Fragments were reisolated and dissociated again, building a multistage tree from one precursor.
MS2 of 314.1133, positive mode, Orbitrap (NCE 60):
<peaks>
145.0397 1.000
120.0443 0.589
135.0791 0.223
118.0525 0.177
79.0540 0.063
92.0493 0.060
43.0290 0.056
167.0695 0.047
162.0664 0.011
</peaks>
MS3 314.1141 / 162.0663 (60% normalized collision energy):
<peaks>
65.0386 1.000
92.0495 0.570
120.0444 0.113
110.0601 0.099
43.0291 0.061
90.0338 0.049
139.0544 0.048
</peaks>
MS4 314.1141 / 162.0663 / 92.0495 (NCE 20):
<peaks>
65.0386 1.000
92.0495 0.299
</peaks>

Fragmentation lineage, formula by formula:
C16H16N3O4+, minus C8H8O3 gives C8H8N3O+
{"adduct": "[M+H]+", "formula": "C16H15N3O4", "smiles": "NC(N)=Nc1ccc(C(=O)Oc2ccc(CC(=O)O)cc2)cc1"}
